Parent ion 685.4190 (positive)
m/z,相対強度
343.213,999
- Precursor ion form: [2M+H]+
- What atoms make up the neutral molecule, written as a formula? C19H26N4O2
- Composition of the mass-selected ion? C38H53N8O4+
- Can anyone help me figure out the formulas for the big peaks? 343.213 C19H27N4O2+
- Which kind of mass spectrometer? Bruker timsTOF Pro 2
- Collision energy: 20 eV
- CCS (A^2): 259.9
